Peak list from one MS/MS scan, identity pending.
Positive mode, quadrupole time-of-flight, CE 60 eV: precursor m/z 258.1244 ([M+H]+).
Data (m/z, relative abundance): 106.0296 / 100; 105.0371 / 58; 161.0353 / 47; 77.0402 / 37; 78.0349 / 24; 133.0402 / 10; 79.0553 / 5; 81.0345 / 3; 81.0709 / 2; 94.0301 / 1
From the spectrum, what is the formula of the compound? C14H15N3O2. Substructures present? amide, piperidine, furan, pyrazole. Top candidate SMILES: O=C(c1cc(-c2ccco2)[nH]n1)N1CCC2CC2C1.
